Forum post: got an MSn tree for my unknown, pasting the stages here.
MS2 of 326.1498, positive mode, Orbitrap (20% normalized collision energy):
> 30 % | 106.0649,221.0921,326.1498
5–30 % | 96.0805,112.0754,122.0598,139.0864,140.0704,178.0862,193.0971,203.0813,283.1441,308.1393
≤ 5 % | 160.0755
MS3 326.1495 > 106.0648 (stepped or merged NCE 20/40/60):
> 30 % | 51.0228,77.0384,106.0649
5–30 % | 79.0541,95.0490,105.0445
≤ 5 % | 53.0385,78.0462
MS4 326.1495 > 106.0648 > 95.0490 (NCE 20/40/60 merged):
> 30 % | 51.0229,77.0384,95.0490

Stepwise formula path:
C18H20N3O3+ -(C11H12N2O3)-> C7H8N+
{"adduct": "[M+H]+", "formula": "C18H19N3O3", "smiles": "O=C(Nc1onc2c1CCCC2)C1CC(=O)N(c2ccccc2)C1"}
